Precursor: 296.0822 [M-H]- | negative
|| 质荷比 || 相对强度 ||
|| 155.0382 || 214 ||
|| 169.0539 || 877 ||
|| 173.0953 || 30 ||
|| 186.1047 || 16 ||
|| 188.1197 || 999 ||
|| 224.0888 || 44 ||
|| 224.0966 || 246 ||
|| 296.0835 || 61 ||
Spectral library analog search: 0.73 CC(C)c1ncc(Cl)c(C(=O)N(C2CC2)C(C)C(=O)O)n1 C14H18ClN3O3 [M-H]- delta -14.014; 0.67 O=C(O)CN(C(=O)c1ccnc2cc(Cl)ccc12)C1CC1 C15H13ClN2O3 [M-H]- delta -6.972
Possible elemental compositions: C6H15F4N5O2S (+4.1 ppm), C13H16ClN3O3 (+4.9 ppm), C10H18Cl2FN5 (-9.6 ppm); 39 CHNOPSFCl formulas within 10 ppm
Which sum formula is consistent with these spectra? C13H16ClN3O3
Interpreted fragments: 224.0966 C11H15ClN3-, 188.1197 C11H14N3-, 155.0382 C7H8ClN2-
Propose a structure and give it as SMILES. n1cc(Cl)c(C(=O)N(CC(=O)O)C2CC2)nc1C(C)C
Instrument: Bruker timsTOF Pro 2
Energy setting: 20 eV
CCS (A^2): 168.4
